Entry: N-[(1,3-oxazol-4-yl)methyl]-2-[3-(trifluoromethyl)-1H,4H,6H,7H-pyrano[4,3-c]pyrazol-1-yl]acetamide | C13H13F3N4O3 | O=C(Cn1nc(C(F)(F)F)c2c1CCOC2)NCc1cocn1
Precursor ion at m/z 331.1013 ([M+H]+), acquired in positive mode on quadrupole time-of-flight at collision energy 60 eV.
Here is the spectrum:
**intense (over 30%)** 175.048 [C7H6F3N2+]
**moderate (5 to 30%)** 82.029 [C4H4NO+] 101.020 105.045 106.052 [C6H6N2+] 127.036 128.031 148.038 155.042 [C7H5F2N2+] 157.058 [C7H7F2N2+] 167.043 183.036 [C8H5F2N2O+] 205.059 [C8H8F3N2O+]
**faint (up to 5%)** 78.034 108.024 110.021 120.025 134.022 140.031 177.063 [C7H8F3N2+]
